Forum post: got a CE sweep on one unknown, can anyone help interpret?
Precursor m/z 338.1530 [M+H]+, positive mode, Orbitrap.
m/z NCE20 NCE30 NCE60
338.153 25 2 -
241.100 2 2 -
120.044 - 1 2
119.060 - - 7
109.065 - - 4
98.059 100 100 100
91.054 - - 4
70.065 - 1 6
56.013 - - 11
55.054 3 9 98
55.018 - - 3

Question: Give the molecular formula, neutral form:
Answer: C16H23N3O3S
Question: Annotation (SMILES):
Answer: Cc1ccc(S(=O)(=O)N2CCN(C(=O)N3CCCC3)CC2)cc1
